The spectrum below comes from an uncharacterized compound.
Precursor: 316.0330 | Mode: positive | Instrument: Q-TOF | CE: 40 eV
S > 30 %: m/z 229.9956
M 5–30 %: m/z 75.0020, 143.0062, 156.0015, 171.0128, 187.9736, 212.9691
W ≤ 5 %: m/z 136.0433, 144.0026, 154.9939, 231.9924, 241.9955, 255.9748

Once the [M+H]+ adduct is accounted for, M = 316.0330 - 1.0073 = 315.0257 Da.
Against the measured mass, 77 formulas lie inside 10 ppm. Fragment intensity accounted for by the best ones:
C8H12F2N3O4PS +1.0 ppm, 100%
C13H9N5OS2 +2.8 ppm, 98%
C12H11ClFN3O2S +4.0 ppm, 98%
C11H11FN3O3PS +4.6 ppm, 100%
Fragments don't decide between C12H11ClFN3O2S and C8H12F2N3O4PS here. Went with C12H11ClFN3O2S (+4.0 ppm, RDBE 8).
Given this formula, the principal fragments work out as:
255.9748 C9H4ClFN3OS+, loss of C3H8O
241.9955 C9H6ClFN3S+, loss of C3H6O2 (methyl acetate or propionic acid)
229.9956 C8H6ClFN3S+, loss of C4H6O2
212.9691 C8H3ClFN2S+, loss of C4H9NO2
Product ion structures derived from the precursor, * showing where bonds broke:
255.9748 *C(=O)Nc1nnc(-c2c(F)cccc2Cl)s1
229.9956 *Nc1nnc(-c2c(F)cccc2Cl)s1
212.9691 *c1nnc(-c2c(F)cccc2Cl)s1
Spectrum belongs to N-[5-(2-chloro-6-fluorophenyl)-1,3,4-thiadiazol-2-yl]-3-methoxypropanamide (C12H11ClFN3O2S); structure given as COCCC(=O)Nc1nnc(-c2c(F)cccc2Cl)s1.
